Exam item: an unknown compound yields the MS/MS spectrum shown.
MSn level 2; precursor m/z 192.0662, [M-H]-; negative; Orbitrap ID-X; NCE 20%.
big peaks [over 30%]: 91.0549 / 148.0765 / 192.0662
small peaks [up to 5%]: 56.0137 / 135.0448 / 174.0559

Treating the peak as [M-H]- leaves a neutral of 192.0662 + 1.0073 = 193.0735 Da.
Q: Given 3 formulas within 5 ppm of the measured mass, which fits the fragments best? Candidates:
C8H13F2NS -1.0 ppm, 35%
C10H11NO3 -2.2 ppm, 100%
C5H12ClN5O +2.3 ppm, 4%
No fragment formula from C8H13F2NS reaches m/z 148.0765, yet C10H11NO3 explains it as C9H10NO-.
Highest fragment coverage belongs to C10H11NO3, which deviates by -2.2 ppm and has RDBE 6.
Consistent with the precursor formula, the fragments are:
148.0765 C9H10NO-, loss of carbon dioxide (CO2)
91.0549 C7H7-, loss of C3H3NO3
Structural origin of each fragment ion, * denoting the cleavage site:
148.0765 *CNC(=O)c1ccccc1C
91.0549 *c1ccccc1C
Spectrum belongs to 2-Methylhippuric acid (C10H11NO3); structure given as Cc1ccccc1C(=O)NCC(=O)O.
Which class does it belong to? Benzenoids > Benzene and substituted derivatives > Benzoic acids and derivatives
